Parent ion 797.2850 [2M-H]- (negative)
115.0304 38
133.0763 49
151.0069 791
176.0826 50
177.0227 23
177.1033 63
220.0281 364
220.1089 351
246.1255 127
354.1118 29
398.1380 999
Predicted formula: C20H22ClN5O2
Identify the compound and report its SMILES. CC1Cc2c(C(=O)N3CCN(c4ccc(C#N)cc4Cl)CC3)n[nH]c2C(C)O1
Instrument: Bruker timsTOF Pro 2
Energy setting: 60 eV
Collision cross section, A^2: 281.4
